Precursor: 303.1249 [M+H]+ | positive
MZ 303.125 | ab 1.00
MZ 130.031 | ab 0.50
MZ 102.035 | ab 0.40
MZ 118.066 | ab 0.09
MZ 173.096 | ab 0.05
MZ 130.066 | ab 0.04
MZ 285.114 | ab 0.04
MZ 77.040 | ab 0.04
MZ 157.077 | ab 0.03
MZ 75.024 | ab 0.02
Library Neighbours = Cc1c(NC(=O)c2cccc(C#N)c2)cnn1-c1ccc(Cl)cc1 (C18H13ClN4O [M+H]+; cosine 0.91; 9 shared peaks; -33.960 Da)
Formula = C18H14N4O
Fragments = 285.114 C18H13N4+, 157.077 C10H9N2+, 130.031 C8H4NO+, 102.035 C7H4N+, 77.040 C6H5+
Groups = amide, nitrile, benzene ring, pyrazole
Smiles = Cc1c(NC(=O)c2ccc(C#N)cc2)cnn1-c1ccccc1
Instrument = Bruker timsTOF Pro 2
Collision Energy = 20/40/60 eV combined
Ccs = 181.0
